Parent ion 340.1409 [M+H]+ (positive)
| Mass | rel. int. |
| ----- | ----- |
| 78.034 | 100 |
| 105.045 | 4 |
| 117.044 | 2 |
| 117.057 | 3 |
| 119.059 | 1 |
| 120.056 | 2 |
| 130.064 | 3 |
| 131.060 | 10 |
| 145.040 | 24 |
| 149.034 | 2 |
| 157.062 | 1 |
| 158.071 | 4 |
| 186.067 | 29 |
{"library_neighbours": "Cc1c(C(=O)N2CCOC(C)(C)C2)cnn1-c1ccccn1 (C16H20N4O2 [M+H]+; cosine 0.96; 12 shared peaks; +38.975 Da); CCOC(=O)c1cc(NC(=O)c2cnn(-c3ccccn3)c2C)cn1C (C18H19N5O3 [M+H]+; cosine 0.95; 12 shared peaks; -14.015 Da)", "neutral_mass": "339.1331", "candidate_formulas": "C17H17N5O3 (+1.4 ppm), C14H24ClF2N3S (-3.3 ppm), C11H21F4NO6 (+9.2 ppm); 49 CHNOPSFCl formulas within 10 ppm", "formula": "C17H17N5O3", "fragments": "186.067 C10H8N3O+; 158.071 C9H8N3+; 105.045 C6H5N2+; 78.034 C5H4N+", "smiles": "COC(=O)c1cc(NC(=O)c2cnn(-c3ccccn3)c2C)cn1C", "name": "methyl 1-methyl-4-[5-methyl-1-(pyridin-2-yl)-1H-pyrazole-4-amido]-1H-pyrrole-2-carboxylate", "instrument": "Bruker timsTOF Pro 2", "collision_energy": "60 eV", "ccs": "186.7"}
